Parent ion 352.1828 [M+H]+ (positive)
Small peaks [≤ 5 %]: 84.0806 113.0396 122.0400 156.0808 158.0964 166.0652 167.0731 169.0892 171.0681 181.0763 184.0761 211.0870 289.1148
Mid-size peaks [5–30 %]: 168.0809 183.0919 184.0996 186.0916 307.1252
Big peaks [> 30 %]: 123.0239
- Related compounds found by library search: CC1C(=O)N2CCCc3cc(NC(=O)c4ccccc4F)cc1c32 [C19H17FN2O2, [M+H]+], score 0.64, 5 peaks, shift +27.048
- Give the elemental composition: C21H22FN3O
- Determine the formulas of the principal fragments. 307.1252 C19H16FN2O+; 168.0809 C12H10N+; 123.0239 C7H4FO+
- What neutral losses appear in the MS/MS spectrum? C2H7N (dimethylamine or ethylamine) to 307.1252
- Any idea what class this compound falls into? Carbazoles
- In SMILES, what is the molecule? CN(C)C1CCc2[nH]c3ccc(NC(=O)c4ccc(F)cc4)cc3c2C1
- Instrument: Orbitrap ID-X
- CE: 60% (normalized)
